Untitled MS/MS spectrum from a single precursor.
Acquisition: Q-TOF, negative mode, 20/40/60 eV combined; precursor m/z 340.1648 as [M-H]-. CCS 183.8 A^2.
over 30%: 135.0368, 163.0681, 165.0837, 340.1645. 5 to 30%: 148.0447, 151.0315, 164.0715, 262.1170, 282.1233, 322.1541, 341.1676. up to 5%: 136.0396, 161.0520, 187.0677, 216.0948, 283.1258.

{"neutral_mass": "341.1715", "formula": "C17H22F3N3O", "smiles": "O=C(Nc1ccc(F)cc1NC1CC1)C1CCN(CC(F)F)CC1"}
